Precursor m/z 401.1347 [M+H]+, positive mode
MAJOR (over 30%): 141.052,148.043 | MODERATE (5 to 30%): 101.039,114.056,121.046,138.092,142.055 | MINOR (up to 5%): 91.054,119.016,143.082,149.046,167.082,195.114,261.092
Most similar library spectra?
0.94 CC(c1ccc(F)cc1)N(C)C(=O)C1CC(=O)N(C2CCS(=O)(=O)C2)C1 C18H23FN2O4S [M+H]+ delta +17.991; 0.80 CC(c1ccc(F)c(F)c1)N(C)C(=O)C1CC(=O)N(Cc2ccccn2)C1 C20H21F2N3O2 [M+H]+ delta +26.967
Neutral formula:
C18H22F2N2O4S
Elemental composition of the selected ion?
C18H23F2N2O4S+
Does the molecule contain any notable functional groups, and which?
amide; lactam; sulfone; benzene ring; aryl fluoride
Inferred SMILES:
c1cc(C(C)N(C)C(=O)C2CC(=O)N(C3CCS(=O)(=O)C3)C2)cc(F)c1F
MS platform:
Bruker timsTOF Pro 2
Energy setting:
40 eV
CCS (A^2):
190.8
